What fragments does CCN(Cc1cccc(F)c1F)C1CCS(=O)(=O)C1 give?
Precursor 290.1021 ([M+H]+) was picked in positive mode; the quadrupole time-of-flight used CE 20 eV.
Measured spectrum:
Major (above 30% of base peak): m/z 127.0356 290.1023
Moderate (5-30%): m/z 162.0585
CCS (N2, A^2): 158.7
